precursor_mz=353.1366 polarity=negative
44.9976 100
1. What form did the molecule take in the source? [M+HCOO]-
2. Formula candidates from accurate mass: C16H16N6O (-0.5 ppm), C18H19F3O (-1.3 ppm), C15H29ClS2 (-4.9 ppm); 18 CHNOPSFCl formulas within 5 ppm
3. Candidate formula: C16H16N6O
4. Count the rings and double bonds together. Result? 12
5. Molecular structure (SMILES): O=C1CN(c2ccc3nncn3n2)CCN1Cc1ccccc1
6. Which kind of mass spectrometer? Orbitrap ID-X
7. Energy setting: NCE 15%
